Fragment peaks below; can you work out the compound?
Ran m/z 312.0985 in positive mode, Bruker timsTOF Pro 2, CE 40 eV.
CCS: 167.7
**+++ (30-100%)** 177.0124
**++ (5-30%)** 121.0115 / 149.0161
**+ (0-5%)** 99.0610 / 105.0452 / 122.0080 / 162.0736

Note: [M+H]+ assumed; M = 312.0985 - 1.0073 = 311.0912 Da.
Taking C14H15F2N3OS from the 51 candidates at 10 ppm (+2.7 ppm error, RDBE 8).
What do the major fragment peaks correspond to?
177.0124 C8H5N2OS+, loss of C6H11F2N
149.0161 C7H5N2S+, loss of C7H11F2NO
99.0610 C6H8F+, loss of C8H8FN3OS
Fragment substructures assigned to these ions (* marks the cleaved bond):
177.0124 *C(=O)c1ccc(-c2cc[nH]n2)s1
149.0161 *c1ccc(-c2cc[nH]n2)s1
Note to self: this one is CC1CCC(F)(F)CN1C(=O)c1ccc(-c2cc[nH]n2)s1, C14H15F2N3OS.
